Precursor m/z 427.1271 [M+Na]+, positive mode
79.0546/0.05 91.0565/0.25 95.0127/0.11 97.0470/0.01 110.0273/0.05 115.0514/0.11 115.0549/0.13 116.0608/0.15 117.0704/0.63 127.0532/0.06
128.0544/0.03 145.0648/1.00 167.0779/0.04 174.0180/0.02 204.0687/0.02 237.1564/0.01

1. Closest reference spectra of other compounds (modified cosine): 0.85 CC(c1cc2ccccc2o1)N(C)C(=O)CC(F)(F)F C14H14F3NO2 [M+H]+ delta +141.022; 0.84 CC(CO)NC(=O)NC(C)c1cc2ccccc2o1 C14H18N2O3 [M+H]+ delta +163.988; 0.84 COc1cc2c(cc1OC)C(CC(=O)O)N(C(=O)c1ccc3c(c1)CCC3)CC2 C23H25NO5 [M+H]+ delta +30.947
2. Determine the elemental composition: C23H20N2O5
3. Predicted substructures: amide; benzene ring; furan
4. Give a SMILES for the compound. CC(NC(=O)COc1cccc(NC(=O)c2ccco2)c1)c1cc2ccccc2o1
5. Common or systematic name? N-[3-({[1-(1-benzofuran-2-yl)ethyl]carbamoyl}methoxy)phenyl]furan-2-carboxamide
6. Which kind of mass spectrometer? Bruker timsTOF Pro 2
7. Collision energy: 60 eV
8. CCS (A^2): 188.2
